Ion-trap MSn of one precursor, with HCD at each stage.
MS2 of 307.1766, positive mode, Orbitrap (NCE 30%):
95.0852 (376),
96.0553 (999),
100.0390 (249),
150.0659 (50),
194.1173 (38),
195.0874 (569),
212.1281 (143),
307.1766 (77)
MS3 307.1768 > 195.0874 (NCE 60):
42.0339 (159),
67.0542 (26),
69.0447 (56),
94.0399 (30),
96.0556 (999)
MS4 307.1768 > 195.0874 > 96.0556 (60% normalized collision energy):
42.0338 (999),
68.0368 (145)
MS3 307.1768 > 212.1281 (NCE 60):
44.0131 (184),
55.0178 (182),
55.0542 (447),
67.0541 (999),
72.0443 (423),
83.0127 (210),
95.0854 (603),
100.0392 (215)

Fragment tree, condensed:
C15H23N4O3+ -(C7H12O)-> C8H11N4O2+ -(C4H5NO2)-> C4H6N3+
C15H23N4O3+ -(C4H5N3)-> C11H18NO3+
{"adduct": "[M+H]+", "formula": "C15H22N4O3", "smiles": "O=C1CC(C(=O)NC2CCC(CO)CC2)CN1c1cn[nH]c1"}
